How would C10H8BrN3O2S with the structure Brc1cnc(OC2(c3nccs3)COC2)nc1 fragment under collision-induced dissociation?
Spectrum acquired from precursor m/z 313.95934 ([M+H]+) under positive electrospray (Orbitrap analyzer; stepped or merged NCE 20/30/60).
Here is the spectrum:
<mz>58.99467</mz><i>25</i>;<mz>80.04906</mz><i>2</i>;<mz>110.00555</mz><i>4</i> = C5H4NS+;<mz>111.01337</mz><i>2</i> = C5H5NS+;<mz>112.02120</mz><i>25</i> = C5H6NS+;<mz>124.02122</mz><i>6</i> = C6H6NS+;<mz>140.01623</mz><i>100</i> = C6H6NOS+;<mz>174.95008</mz><i>9</i> = C4H4BrN2O+
<mz>295.94888</mz><i>8</i> = C10H7BrN3OS+;<mz>313.95928</mz><i>7</i> = C10H9BrN3O2S+
